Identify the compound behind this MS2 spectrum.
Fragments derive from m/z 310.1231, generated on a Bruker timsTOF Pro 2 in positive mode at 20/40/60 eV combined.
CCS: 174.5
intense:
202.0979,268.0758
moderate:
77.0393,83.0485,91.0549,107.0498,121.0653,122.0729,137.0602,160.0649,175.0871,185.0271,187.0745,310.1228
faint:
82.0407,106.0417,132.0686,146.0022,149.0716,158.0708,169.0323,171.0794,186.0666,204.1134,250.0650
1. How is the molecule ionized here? [M+H]+
2. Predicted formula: C14H19N3O3S
3. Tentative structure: COc1ccc(S(=O)(=O)Nc2ccnn2C(C)C)cc1C
